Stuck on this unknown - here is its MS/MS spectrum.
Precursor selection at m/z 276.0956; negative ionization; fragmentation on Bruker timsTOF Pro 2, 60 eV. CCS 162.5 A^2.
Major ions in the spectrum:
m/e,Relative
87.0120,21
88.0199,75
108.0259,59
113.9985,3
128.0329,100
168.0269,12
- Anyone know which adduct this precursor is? [M-H]-
- Report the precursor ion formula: C14H12F2N3O-
- What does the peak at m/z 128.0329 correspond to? C6H4F2N-
- what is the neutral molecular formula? C14H13F2N3O
- Anyone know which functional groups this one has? amide, aniline nitrogen, benzene ring, pyridine, aryl fluoride
- What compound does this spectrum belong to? N-(3,5-difluorophenyl)-2-[methyl(pyridin-2-yl)amino]acetamide
- SMILES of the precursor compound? c1(F)cc(F)cc(NC(=O)CN(C)c2ccccn2)c1
